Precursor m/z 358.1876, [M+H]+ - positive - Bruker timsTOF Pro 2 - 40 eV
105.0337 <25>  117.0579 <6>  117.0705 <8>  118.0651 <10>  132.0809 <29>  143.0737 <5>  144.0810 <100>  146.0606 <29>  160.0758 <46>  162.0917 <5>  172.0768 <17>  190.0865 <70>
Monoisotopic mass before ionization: 357.1801. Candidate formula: C18H23N5O3. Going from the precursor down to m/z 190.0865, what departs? C7H12N4O. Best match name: 2-(3-methyl-1H-1,2,4-triazol-5-yl)-4-[2-(morpholin-4-yl)benzoyl]morpholine. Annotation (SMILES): Cc1n[nH]c(C2CN(C(=O)c3ccccc3N3CCOCC3)CCO2)n1.
